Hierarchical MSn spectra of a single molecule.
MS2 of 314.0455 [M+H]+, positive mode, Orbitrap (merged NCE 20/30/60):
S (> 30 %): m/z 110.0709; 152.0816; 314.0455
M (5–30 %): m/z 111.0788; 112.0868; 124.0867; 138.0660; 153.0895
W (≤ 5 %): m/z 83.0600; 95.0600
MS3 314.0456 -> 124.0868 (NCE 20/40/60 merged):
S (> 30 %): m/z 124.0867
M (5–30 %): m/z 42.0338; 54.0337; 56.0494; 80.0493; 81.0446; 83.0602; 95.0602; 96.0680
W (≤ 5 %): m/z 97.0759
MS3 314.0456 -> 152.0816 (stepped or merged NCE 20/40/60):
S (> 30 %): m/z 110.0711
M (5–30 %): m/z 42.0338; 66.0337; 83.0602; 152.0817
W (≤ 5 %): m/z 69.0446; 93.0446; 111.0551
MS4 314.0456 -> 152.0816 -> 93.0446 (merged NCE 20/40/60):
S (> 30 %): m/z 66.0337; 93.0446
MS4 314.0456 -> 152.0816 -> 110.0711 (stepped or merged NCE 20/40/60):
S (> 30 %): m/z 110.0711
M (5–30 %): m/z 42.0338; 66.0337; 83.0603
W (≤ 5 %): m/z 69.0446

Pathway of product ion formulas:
C13H14Cl2N3O2+ -(C7H4Cl2O2)-> C6H10N3+
C13H14Cl2N3O2+ -(C6H4Cl2O)-> C7H10N3O+ -(C2H5NO)-> C5H5N2+
C13H14Cl2N3O2+ -(C6H4Cl2O)-> C7H10N3O+ -(C2H2O)-> C5H8N3+
1. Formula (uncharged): C13H13Cl2N3O2
2. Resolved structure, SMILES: Cc1cc(NC(=O)COc2ccc(Cl)cc2Cl)n(C)n1
